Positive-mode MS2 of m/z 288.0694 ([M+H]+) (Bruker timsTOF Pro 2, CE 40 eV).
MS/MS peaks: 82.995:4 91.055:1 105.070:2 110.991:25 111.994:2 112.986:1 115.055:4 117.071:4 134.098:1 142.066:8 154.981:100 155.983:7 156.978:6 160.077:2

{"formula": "C15H13NO3S", "smiles": "O=C(O)c1ccc(C(=O)N2CCc3ccccc3C2)s1"}
